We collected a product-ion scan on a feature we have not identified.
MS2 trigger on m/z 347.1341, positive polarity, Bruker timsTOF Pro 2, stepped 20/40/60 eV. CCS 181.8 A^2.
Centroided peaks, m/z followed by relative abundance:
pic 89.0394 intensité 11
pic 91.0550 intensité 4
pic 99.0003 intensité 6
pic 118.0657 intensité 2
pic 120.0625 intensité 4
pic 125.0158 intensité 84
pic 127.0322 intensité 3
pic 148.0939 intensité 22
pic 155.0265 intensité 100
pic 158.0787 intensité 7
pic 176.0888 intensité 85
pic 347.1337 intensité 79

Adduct [M+H]+ -> M = 347.1341 - 1.0073 = 346.1268 Da
Formula: C16H21ClF2N2O2, +2.5 ppm, RDBE 6 (one of 76 candidates at 10 ppm).
Assigned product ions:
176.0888 C8H12F2NO+, loss of C8H10ClNO
158.0787 C8H10F2N+, loss of C8H12ClNO2
148.0939 C7H12F2N+, loss of C9H10ClNO2
120.0625 C5H8F2N+, loss of C11H14ClNO2
Substructures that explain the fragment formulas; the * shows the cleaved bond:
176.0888 *C(=O)C1CCN(CC(F)F)CC1
148.0939 *C1CCN(CC(F)F)CC1
Identified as COc1cc(Cl)ccc1CNC(=O)C1CCN(CC(F)F)CC1 (molecular formula C16H21ClF2N2O2).
